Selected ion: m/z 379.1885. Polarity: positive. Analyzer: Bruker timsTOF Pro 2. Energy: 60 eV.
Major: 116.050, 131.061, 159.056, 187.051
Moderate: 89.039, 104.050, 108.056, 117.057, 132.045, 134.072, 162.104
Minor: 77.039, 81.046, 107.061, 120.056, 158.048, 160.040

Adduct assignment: [M+H]+
Which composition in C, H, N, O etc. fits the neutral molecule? C20H22N6O2
Functional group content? amide, aniline nitrogen, benzene ring, piperidine, imidazole
Name: N-methyl-4-(2-oxo-2,3-dihydro-1H-imidazol-1-yl)-N-[1-(pyridazin-3-yl)piperidin-3-yl]benzamide
Which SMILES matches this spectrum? c1(N2CCCC(N(C)C(=O)c3ccc(-n4cc[nH]c4=O)cc3)C2)cccnn1
